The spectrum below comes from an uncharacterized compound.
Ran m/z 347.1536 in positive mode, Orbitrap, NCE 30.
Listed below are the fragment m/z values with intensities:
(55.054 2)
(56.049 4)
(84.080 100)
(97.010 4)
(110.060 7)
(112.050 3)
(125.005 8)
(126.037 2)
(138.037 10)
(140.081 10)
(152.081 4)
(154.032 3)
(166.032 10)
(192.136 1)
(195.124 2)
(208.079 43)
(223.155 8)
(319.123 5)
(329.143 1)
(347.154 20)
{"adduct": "[M+H]+", "formula": "C17H22N4O2S", "smiles": "CCOc1nccnc1NC1CCN(C(=O)Cc2cccs2)CC1", "name": "1-{4-[(3-ETHOXYPYRAZIN-2-YL)AMINO]PIPERIDIN-1-YL}-2-(THIOPHEN-2-YL)ETHAN-1-ONE"}
